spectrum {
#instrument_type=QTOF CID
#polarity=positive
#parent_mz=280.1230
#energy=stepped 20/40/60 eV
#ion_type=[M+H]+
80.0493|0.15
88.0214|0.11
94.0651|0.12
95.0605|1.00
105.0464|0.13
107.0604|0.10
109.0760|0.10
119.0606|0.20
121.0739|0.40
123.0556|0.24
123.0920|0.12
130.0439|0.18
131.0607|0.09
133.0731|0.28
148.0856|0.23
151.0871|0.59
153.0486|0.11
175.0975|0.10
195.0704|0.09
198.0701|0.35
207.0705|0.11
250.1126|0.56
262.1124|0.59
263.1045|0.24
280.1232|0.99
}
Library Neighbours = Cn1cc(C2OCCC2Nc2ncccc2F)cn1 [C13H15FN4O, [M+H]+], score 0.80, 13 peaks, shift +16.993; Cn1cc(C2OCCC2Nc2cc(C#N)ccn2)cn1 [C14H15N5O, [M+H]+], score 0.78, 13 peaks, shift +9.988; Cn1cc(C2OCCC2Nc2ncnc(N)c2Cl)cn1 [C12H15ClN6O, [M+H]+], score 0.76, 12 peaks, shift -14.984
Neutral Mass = 279.1154
Formula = C12H17N5OS
Fragments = 262.1124 C12H16N5S+, 151.0871 C8H11N2O+, 95.0605 C5H7N2+
Smiles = CCc1nsc(NC2CCOC2c2cnn(C)c2)n1
